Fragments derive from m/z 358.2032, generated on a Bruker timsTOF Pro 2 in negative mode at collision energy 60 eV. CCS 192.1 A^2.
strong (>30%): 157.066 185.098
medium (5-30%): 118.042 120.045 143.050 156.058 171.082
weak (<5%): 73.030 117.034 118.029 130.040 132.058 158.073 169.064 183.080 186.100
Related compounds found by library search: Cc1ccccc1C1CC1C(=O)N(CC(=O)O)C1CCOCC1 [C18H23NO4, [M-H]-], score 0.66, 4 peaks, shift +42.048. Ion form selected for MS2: [M-H]-. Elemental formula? C21H29NO4. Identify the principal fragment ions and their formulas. 185.098 C13H13O-, 171.082 C12H11O-, 157.066 C11H9O-, 156.058 C11H8O-, 143.050 C10H7O-, 120.045 C7H6NO-, 118.042 C8H6O-, 117.034 C8H5O-. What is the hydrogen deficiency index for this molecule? 8. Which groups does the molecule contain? amide, alcohol, methoxy, benzene ring. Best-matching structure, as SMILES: COc1ccc(C2(C(=O)NCC3(O)CCOC3C)CC3(CCC3)C2)cc1.
